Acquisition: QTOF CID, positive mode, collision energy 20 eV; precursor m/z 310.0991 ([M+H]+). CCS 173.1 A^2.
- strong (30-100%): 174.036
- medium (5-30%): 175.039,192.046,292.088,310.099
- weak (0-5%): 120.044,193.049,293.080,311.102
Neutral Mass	309.0914
Precursor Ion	C17H13FN3O2+
Fragments	292.088 C17H11FN3O+; 174.036 C10H5FNO+
Neutral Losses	H2O (water) to 292.088
Formula	C17H12FN3O2
Rdbe	13
Groups	amide, benzene ring, pyridine, aryl fluoride
Smiles	NC(=O)c1cccc(NC(=O)c2cc(F)cc3cccnc23)c1
